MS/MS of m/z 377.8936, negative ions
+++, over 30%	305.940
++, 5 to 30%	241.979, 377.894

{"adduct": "[M-H]-", "neutral_mass": "378.9022", "formula": "C8H8Cl3N3O4S2", "fragments": "305.940 C8H5ClN3O4S2-; 241.979 C8H5ClN3O2S-", "class": "Organoheterocyclic compounds > Thiadiazines > Benzothiadiazines", "smiles": "C1(C(Cl)Cl)Nc2cc(Cl)c(S(N)(=O)=O)cc2S(=O)(=O)N1", "instrument": "Orbitrap ID-X", "collision_energy": "NCE 15%"}
